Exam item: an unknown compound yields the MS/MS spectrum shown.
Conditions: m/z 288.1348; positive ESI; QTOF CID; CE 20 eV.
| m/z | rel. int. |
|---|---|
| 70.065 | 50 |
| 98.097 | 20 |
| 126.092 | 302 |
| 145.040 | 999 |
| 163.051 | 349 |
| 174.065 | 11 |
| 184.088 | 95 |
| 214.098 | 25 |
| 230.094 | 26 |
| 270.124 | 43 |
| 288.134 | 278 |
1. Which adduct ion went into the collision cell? [M+H]+
2. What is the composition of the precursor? C15H18N3O3+
3. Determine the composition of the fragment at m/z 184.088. C11H10N3+
4. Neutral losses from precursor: H2O (water) to 270.124
5. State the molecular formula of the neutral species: C15H17N3O3
6. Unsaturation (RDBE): 9
7. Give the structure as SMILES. CC(CN(C(=O)c1cn2ccccc2n1)C1CC1)C(=O)O
